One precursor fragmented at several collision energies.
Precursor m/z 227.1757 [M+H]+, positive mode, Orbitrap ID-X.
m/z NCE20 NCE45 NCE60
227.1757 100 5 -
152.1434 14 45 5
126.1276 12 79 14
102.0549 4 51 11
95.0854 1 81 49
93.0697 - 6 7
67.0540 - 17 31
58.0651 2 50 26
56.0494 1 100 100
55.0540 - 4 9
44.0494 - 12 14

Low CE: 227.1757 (C12H23N2O2+) most intense. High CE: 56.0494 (C3H6N+) most intense.
Question: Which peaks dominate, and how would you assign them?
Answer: 152.1434 C10H18N+, 126.1276 C8H16N+, 102.0549 C4H8NO2+, 95.0854 C7H11+, 67.0540 C5H7+, 58.0651 C3H8N+, 56.0494 C3H6N+, 44.0494 C2H6N+
Question: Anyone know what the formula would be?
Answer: C12H22N2O2
Question: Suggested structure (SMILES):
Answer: CN1CCN(CC(=O)O)C2(CCCCC2)C1
